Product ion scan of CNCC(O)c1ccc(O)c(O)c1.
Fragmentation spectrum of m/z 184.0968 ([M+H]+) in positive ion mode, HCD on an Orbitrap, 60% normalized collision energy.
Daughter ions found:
42.0337 55 C2H4N+
56.0492 23 C3H6N+
57.0570 61 C3H7N+
58.0649 15 C3H8N+
79.0539 50 C6H7+
80.0492 12
81.0332 17 C5H5O+
91.0539 31 C7H7+
95.0489 35 C6H7O+
107.0489 100 C7H7O+
120.0806 28 C8H10N+
123.0439 61 C7H7O2+
133.0521 12 C8H7NO+
148.0756 15 C9H10NO+
151.0628 28 C8H9NO2+
